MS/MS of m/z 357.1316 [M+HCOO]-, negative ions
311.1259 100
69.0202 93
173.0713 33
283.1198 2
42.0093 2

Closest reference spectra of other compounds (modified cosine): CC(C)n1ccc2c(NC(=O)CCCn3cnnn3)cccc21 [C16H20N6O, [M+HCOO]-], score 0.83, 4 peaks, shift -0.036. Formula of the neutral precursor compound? C15H16N6O2. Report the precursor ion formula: C16H17N6O4-. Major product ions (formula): 311.1259 C15H15N6O2-; 173.0713 C10H9N2O-; 69.0202 CHN4-. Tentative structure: Cc1cc(=O)[nH]c2cc(NC(=O)CCCn3cnnn3)ccc12. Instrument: Orbitrap ID-X. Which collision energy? NCE 15/20/60 merged.
